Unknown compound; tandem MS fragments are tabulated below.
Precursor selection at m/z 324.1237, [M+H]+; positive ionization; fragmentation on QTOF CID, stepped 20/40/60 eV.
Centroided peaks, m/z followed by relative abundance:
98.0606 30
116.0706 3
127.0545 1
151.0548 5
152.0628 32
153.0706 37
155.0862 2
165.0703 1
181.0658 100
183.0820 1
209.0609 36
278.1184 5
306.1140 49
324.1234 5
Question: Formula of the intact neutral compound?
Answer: C19H17NO4
Question: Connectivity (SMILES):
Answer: O=C(Cc1cc2c(ccc3ccccc32)o1)NC1CC(C(=O)O)C1
Question: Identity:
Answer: (1s,3s)-3-(2-{naphtho[2,1-b]furan-2-yl}acetamido)cyclobutane-1-carboxylic acid
